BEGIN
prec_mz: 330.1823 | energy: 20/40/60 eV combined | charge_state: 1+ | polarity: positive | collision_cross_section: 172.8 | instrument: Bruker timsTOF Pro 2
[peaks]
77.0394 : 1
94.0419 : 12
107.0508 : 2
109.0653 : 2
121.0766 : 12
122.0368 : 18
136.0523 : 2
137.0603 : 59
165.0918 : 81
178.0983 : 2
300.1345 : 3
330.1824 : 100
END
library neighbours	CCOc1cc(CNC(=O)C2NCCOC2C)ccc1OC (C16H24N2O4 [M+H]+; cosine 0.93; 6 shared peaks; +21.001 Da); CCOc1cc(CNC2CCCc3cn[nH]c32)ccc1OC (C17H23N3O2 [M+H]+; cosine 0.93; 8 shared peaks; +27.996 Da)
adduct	[M+H]+
formula	C18H23N3O3
precursor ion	C18H24N3O3+
fragments	300.1345 C16H18N3O3+, 165.0918 C10H13O2+, 137.0603 C8H9O2+, 121.0766 C7H9N2+
diagnostic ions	107.0508 = hydroxybenzyl
groups	amide; methoxy; benzene ring; imidazole
smiles	CCOc1cc(CNC(=O)C2CCn3ccnc3C2)ccc1OC
